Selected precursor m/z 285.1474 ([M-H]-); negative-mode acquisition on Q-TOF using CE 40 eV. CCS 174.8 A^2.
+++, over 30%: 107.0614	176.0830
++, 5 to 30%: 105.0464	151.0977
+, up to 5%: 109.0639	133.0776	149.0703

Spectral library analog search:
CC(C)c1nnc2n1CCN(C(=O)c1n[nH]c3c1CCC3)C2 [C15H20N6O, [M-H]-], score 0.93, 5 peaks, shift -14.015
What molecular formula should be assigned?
C14H18N6O
Give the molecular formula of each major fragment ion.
176.0830 C9H10N3O-; 151.0977 C7H11N4-; 107.0614 C6H7N2-; 105.0464 C6H5N2-
Can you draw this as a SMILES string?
CCc1nnc2n1CCN(C(=O)c1n[nH]c3c1CCC3)C2
